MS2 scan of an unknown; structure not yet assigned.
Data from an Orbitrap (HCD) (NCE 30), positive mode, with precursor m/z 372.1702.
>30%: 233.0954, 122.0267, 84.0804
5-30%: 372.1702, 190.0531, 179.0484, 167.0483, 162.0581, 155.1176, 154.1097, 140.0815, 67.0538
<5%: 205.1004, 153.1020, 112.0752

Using [M+H]+, the arithmetic 372.1702 - 1.0073 gives 371.1629 Da for M.
Taking C15H25N5O4S from the 36 candidates at 5 ppm (+0.5 ppm error, RDBE 6).
Which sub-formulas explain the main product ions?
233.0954 C9H17N2O3S+, loss of C6H9N3O
190.0531 C7H12NO3S+, loss of C8H14N4O
179.0484 C5H11N2O3S+, loss of C10H15N3O
122.0267 C3H8NO2S+, loss of C12H18N4O2
84.0804 C5H10N+, loss of C10H16N4O4S; tetrahydropyridinium (piperidine type)
Fragment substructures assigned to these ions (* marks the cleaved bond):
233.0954 *C1CCCN(C(=O)CN(C)S(C)(=O)=O)C1
122.0267 *CN(C)S(C)(=O)=O
84.0804 *C1CCCN(*)C1
Taken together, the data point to O=S(C)(=O)N(C)CC(=O)N1CCCC(Oc2nccnc2N(C)C)C1 (C15H25N5O4S).
